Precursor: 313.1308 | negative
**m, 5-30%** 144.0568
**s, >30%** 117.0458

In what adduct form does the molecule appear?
[M-H]-
Molecular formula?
C16H18N4O3
Which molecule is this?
4-methyl-1-(1-phenyl-1H-1,2,4-triazole-3-carbonyl)piperidine-4-carboxylic acid
Give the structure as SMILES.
CC1(C(=O)O)CCN(C(=O)c2ncn(-c3ccccc3)n2)CC1
MS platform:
Bruker timsTOF Pro 2
Energy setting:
60 eV
Collision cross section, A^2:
198.7
